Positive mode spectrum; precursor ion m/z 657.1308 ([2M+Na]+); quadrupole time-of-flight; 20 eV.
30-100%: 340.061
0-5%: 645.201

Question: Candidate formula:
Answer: C16H15NO4S
